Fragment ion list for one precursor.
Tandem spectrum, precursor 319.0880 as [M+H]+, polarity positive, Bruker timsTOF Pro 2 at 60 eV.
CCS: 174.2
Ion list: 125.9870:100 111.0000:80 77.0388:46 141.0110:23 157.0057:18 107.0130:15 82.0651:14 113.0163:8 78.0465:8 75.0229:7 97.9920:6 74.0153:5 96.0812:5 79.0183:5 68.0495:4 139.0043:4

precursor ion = C13H20ClN2O3S+
fragments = 125.9870 C6H3ClO+, 111.0000 C6H4Cl+, 77.0388 C6H5+
formula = C13H19ClN2O3S
smiles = CNCC1CCN(S(=O)(=O)c2ccc(OC)c(Cl)c2)C1
name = {[1-(3-chloro-4-methoxybenzenesulfonyl)pyrrolidin-3-yl]methyl}(methyl)amine
